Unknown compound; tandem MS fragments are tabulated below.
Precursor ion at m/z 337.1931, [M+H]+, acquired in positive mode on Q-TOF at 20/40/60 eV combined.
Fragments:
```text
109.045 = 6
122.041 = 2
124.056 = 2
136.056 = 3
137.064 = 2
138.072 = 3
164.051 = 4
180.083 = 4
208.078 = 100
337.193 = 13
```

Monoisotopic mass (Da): 336.1849
Annotated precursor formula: C18H26FN2O3+
Identify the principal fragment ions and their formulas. 208.078 C11H11FNO2+; 180.083 C10H11FNO+; 109.045 C7H6F+
What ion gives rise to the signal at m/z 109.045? C7H6F+
Anyone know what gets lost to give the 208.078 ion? C7H15NO
Which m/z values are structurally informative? 109.045 = fluorobenzyl
Identify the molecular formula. C18H25FN2O3
Rings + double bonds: 7
Functional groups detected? amide; alcohol; aniline nitrogen; benzene ring; morpholine; aryl fluoride
Report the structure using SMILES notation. c1(F)cc(C(=O)NC(CO)C2CCCC2)ccc1N1CCOCC1
